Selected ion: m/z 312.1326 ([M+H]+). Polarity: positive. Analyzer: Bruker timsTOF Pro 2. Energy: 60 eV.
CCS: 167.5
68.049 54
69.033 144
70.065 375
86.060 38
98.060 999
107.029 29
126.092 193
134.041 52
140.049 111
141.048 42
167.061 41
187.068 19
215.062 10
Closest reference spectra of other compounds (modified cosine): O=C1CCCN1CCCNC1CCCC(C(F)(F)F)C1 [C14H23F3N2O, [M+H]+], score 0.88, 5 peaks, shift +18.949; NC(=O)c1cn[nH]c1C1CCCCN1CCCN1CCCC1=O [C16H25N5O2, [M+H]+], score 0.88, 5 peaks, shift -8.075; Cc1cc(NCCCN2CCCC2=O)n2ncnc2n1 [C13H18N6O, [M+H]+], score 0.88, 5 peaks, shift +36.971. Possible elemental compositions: C17H20ClF2N (+0.3 ppm), C10H22N3O6P (+2.3 ppm), C15H16F3N3O (+2.5 ppm), C9H19ClFN7O2 (-6.3 ppm), C10H23ClN5O2P (-7.9 ppm); 36 CHNOPSFCl formulas within 10 ppm. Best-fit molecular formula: C15H16F3N3O. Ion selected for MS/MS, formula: C15H17F3N3O+. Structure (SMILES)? FC(F)(F)c1ccc(C#N)cc1NCCCN1CCCC1=O. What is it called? 3-{[3-(2-oxopyrrolidin-1-yl)propyl]amino}-4-(trifluoromethyl)benzonitrile.
